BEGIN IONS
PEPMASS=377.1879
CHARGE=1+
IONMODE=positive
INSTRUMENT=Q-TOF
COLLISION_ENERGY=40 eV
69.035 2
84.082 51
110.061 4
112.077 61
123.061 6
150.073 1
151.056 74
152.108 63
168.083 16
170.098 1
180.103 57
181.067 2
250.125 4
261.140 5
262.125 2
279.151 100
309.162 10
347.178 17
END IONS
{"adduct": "[M+H]+", "formula": "C20H25FN2O4", "smiles": "O=C(NCCc1cc(F)cc2c1OCOC2)C1CCCN(C(=O)C2CC2)C1"}
